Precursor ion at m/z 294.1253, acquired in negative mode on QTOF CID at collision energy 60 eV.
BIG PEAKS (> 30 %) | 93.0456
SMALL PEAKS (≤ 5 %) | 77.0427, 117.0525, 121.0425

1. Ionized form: [M-H]-
2. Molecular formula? C17H17N3O2
3. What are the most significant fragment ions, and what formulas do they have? 93.0456 C5H5N2-
4. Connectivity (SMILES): c1ccccc1C(=O)N1CCCC1C(=O)Nc1ccncc1
